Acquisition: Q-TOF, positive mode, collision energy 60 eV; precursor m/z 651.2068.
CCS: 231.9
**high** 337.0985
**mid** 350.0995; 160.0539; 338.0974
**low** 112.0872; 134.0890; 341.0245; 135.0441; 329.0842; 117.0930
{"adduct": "[2M+Na]+", "formula": "C14H16F2N2O4", "precursor_ion": "C28H32F4N4NaO8+", "smiles": "O=C(NCc1ccc2c(c1)OCO2)N1CC(F)(F)CC1CO"}
